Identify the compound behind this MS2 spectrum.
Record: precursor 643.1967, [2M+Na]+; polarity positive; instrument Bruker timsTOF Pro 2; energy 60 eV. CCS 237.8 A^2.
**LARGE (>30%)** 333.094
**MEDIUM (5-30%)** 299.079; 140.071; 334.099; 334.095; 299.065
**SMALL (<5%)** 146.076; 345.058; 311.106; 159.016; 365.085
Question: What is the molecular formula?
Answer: C14H13F3N4O
Question: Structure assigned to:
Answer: N-[(4-cyclopropyl-5-methyl-4H-1,2,4-triazol-3-yl)methyl]-2,4,5-trifluorobenzamide
Question: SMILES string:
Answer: Cc1nnc(CNC(=O)c2cc(F)c(F)cc2F)n1C1CC1
